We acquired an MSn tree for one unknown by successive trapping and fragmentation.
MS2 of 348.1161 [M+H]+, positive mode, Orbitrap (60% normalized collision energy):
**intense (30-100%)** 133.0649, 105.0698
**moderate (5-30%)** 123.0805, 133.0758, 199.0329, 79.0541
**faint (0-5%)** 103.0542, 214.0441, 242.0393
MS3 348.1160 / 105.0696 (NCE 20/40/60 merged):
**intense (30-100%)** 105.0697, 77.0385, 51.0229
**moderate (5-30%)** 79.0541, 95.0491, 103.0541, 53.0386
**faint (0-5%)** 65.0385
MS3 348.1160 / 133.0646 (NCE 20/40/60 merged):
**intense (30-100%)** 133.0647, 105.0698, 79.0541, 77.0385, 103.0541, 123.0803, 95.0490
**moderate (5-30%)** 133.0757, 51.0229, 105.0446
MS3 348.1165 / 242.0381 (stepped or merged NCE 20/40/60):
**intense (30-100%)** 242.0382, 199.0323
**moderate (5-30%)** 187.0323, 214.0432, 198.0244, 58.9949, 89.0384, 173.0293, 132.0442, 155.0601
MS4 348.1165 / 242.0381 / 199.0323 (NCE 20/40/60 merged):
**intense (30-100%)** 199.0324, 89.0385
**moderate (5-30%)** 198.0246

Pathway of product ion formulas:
C20H18N3OS+, minus C12H9N3OS gives C8H9+
C20H18N3OS+, minus C11H9N3S gives C9H9O+
C20H18N3OS+, minus C8H10 gives C12H8N3OS+, minus CHNO gives C11H7N2S+
1. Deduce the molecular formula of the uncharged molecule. C20H17N3OS
2. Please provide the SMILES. Cc1ccc(C(=O)Nc2cccc(-c3cn4ccsc4n3)c2)cc1C
